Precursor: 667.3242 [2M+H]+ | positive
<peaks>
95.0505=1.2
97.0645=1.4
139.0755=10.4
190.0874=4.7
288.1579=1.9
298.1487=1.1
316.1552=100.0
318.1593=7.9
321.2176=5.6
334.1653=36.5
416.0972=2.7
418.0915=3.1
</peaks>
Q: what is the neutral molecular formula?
C18H23NO5
What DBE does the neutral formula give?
8
Predicted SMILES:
O=C(NCC(C(=O)O)C1CCOCC1)C1COc2ccccc2C1
Instrument:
Bruker timsTOF Pro 2
Energy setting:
40 eV
Collision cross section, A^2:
250.1
